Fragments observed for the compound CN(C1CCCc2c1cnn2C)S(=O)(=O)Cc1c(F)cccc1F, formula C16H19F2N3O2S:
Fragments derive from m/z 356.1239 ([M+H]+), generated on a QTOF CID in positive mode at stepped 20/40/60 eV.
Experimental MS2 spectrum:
30-100%	356.1249 [C16H20F2N3O2S+]
5-30%	135.0925,150.1036,136.0887,137.0978,122.0731,127.0360 [C7H5F2+],109.0763 [C6H9N2+],107.0618,133.0766,108.0666 [C6H8N2+]
0-5%	164.1191,165.1263,235.1053,149.1078 [C9H13N2+],148.0995 [C9H12N2+]
CCS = 176.7
